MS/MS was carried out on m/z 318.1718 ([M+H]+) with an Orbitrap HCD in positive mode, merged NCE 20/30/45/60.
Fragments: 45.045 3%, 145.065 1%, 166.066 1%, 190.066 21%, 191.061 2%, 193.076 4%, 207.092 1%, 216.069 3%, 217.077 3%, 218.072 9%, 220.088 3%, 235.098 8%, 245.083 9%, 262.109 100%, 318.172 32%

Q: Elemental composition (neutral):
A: C19H19N5
Q: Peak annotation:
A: 262.109 C15H12N5+; 245.083 C15H9N4+
Q: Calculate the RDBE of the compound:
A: 13
Q: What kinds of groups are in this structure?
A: benzene ring, pyrazole, pyrimidine
Q: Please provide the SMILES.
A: c12ncnc(N)c1c(-c1cccc3ccccc13)nn2C(C)(C)C
